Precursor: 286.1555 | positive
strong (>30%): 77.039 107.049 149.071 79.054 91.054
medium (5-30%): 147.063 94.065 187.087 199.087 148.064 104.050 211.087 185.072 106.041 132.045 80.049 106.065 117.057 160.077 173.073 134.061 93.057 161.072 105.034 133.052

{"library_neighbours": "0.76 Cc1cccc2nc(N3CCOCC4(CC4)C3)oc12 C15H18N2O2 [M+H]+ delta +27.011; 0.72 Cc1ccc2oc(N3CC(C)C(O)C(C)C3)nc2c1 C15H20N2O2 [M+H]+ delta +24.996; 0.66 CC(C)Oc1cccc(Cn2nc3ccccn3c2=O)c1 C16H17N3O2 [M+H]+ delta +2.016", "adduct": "[M+H]+", "candidate_formulas": "C9H19N9S (-0.7 ppm), C7H21FN7O2P (+1.4 ppm), C16H19N3O2 (+1.7 ppm), C13H23ClF3N (+3.9 ppm), C12H25ClFNO3 (-8.7 ppm); 20 CHNOPSFCl formulas within 10 ppm", "formula": "C16H19N3O2", "fragments": "149.071 C8H9N2O+, 107.049 C7H7O+, 91.054 C7H7+, 79.054 C6H7+, 77.039 C6H5+", "diagnostic_ions": "77.039 = phenyl", "smiles": "Cc1cccc2nc(NC3CCC(=O)NC3C3CC3)oc12", "instrument": "Bruker timsTOF Pro 2", "collision_energy": "60 eV", "ccs": "164.6"}
